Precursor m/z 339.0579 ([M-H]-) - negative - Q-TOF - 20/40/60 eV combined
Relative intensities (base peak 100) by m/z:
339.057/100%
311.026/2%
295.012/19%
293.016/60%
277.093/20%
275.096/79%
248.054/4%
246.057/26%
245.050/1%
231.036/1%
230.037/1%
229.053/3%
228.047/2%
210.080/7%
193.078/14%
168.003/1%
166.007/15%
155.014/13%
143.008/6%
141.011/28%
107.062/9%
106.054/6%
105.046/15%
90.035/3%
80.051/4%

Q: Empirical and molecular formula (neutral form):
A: C15H17ClN2O3S
Q: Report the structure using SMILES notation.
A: CCOc1cc(C)c(Cl)cc1S(=O)(=O)Nc1ncccc1C
